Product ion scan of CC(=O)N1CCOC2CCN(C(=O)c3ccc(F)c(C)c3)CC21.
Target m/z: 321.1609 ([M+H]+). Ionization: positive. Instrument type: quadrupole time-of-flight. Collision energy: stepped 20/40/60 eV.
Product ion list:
| m/z | rel. int. |
|---|---|
| 83.030 | 7 |
| 109.046 | 46 |
| 137.041 | 100 |
| 167.119 | 6 |
| 279.151 | 20 |
| 321.161 | 39 |
CCS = 171.1
